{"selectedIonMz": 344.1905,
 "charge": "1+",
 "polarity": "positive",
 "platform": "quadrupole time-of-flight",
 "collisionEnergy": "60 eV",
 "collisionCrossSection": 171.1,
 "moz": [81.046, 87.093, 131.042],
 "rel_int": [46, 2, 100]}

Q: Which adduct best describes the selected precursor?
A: [M+H]+
Q: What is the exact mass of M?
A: 343.1820
Q: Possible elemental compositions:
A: C12H24F3N5O3 (+0.3 ppm), C19H31Cl2N (-0.4 ppm), C10H29N7O2S2 (+2.4 ppm), C15H23F2N5O2 (+3.6 ppm); 33 CHNOPSFCl formulas within 10 ppm
Q: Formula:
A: C15H23F2N5O2
Q: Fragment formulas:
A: 131.042 C5H5F2N2+
Q: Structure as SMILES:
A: CC(C)(C)C(=O)N1CCN(C(=O)NCc2nccn2C(F)F)CC1
Q: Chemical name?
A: N-{[1-(difluoromethyl)-1H-imidazol-2-yl]methyl}-4-(2,2-dimethylpropanoyl)piperazine-1-carboxamide
